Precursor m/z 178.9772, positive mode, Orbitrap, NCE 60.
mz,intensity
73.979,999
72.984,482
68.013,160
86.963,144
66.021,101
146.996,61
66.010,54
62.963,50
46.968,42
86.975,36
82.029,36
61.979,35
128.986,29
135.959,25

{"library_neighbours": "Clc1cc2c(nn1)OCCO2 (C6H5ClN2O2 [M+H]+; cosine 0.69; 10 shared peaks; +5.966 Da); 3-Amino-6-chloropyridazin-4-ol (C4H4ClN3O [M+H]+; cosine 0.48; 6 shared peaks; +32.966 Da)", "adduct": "[M+H]+", "formula": "C5H4Cl2N2O", "smiles": "Clc1nnc(Cl)cc1OC", "name": "3,6-dichloro-4-methoxypyridazine"}
